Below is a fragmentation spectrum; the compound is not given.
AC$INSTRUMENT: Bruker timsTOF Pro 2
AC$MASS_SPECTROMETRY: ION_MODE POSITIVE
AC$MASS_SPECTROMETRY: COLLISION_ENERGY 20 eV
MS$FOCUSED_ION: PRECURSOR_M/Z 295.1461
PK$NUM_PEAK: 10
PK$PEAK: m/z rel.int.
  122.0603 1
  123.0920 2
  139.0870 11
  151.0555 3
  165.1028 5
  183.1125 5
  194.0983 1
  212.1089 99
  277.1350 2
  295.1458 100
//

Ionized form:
[M+H]+
Empirical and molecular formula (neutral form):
C15H19FN2O3
Structure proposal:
Cc1cc(CN(C)CC(O)COc2ccc(F)cc2)no1
